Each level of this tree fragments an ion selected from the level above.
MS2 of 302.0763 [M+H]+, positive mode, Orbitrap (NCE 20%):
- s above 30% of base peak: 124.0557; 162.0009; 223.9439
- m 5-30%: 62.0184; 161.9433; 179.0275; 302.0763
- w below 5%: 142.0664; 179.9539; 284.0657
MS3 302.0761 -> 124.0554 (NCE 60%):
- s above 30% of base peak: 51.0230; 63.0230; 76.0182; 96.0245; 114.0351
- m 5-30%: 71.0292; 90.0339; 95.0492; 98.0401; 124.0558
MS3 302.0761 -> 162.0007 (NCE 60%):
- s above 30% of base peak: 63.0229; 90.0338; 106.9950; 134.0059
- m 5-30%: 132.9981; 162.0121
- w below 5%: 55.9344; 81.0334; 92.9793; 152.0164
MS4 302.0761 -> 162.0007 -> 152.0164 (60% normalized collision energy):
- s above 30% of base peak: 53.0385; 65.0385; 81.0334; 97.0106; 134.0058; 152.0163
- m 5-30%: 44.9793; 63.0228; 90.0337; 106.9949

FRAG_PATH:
C15H13FN3OS+ -(C8H6N2OS)-> C7H7FN+
C15H13FN3OS+ -(C7H9FN2)-> C8H4NOS+
- Identify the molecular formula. C15H12FN3OS
- What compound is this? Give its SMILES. CC(NC(=O)c1ccc2ncsc2c1)c1ncccc1F
